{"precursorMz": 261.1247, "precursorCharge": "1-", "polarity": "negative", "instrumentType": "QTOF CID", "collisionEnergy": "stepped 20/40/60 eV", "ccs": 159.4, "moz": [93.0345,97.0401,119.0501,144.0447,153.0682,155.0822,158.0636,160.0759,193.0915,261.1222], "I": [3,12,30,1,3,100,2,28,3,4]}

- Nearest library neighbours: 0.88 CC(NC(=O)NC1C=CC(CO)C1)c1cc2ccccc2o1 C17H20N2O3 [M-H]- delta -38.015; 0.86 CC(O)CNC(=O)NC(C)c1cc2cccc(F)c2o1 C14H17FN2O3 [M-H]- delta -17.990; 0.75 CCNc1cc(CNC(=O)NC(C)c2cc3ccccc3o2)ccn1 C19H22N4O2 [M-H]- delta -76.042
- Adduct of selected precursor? [M-H]-
- Exact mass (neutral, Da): 262.1317
- Possible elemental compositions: C14H18N2O3 (+0.9 ppm), C8H19N6O2P (+4.8 ppm), C9H18F4N2O2 (+5.9 ppm); 13 CHNOPSFCl formulas within 10 ppm
- Formula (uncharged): C14H18N2O3
- Calculated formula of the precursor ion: C14H17N2O3-
- Functional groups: alcohol; urea; benzene ring; furan
- State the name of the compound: 1-[1-(1-benzofuran-2-yl)ethyl]-3-(1-hydroxypropan-2-yl)urea
- Resolved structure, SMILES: CC(CO)NC(=O)NC(C)c1cc2ccccc2o1
